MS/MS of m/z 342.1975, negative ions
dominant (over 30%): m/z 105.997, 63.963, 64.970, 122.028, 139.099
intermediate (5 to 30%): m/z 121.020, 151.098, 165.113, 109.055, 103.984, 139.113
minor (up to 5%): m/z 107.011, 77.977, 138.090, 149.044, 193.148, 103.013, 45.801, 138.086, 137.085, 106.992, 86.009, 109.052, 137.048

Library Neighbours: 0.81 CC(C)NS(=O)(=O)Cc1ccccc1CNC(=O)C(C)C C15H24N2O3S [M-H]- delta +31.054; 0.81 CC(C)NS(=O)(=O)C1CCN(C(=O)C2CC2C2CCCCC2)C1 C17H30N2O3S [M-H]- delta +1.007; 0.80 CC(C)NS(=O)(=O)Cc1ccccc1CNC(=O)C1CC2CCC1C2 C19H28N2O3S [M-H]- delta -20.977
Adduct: [M-H]-
Neutral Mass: 343.2042
Formula: C15H29N5O2S
Fragments: 165.113 C8H13N4-; 151.098 C7H11N4-; 139.099 C6H11N4-; 122.028 C3H8NO2S-; 105.997 C2H4NO2S-; 77.977 CH2O2S-; 64.970 HO2S-; 63.963 O2S-
Smiles: CCCCc1nnc(N2CCC(S(=O)(=O)NC(C)C)C2)n1CC
Instrument: Bruker timsTOF Pro 2
Collision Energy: 60 eV
Ccs: 188.2
